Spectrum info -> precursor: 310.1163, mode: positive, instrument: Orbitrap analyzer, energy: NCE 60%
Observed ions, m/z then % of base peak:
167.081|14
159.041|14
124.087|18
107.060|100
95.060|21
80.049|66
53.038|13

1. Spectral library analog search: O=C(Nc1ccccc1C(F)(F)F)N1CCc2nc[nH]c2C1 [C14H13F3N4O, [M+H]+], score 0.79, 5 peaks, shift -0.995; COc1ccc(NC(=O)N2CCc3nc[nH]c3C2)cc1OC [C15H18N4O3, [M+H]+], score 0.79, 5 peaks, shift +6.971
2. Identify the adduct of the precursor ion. [M+H]+
3. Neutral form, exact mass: 309.1089
4. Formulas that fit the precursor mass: C15H14F3N3O (+0.4 ppm), C13H19N5S2 (+2.7 ppm), C12H16ClN7O (-4.7 ppm); 20 CHNOPSFCl formulas within 5 ppm
5. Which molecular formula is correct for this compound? C15H14F3N3O
6. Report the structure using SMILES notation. c1ccc(CC(=O)N2CCc3nc[nH]c3C2)cc1C(F)(F)F
7. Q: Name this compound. 1-{1H,4H,5H,6H,7H-IMIDAZO[4,5-C]PYRIDIN-5-YL}-2-[3-(TRIFLUOROMETHYL)PHENYL]ETHAN-1-ONE
